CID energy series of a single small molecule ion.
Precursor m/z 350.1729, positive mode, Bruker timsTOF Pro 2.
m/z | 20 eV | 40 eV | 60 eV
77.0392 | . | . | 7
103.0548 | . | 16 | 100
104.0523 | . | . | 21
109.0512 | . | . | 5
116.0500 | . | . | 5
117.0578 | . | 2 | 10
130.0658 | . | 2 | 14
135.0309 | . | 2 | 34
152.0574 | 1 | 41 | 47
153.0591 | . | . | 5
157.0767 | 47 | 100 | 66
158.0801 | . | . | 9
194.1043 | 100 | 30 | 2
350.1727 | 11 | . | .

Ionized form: [M+H]+. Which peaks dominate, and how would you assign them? 194.1043 C8H12N5O+, 157.0767 C10H9N2+, 152.0574 C5H6N5O+, 135.0309 C5H3N4O+. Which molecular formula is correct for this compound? C18H19N7O. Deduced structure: CC(C)n1cc(C#N)c(NC(=O)NCc2ncc(-c3ccccc3)[nH]2)n1.
